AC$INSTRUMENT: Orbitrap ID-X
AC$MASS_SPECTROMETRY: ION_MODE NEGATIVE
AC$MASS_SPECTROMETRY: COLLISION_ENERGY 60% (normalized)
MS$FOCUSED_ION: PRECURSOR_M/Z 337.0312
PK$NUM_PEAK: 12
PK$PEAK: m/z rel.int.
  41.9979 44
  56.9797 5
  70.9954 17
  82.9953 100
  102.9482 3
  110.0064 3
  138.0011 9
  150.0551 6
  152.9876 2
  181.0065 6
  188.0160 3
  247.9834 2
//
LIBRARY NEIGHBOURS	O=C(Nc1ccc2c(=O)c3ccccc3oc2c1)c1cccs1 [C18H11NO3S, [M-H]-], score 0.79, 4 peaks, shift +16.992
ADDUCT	[M-H]-
FORMULA	C14H14N2O4S2
FRAGMENTS	138.0011 C6H4NOS-; 82.9953 C4H3S-; 41.9979 CNO-
DIAGNOSTIC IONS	41.9979 = cyanate
SMILES	CCOC(=O)c1c(NC(=O)c2cccs2)sc(C(N)=O)c1C
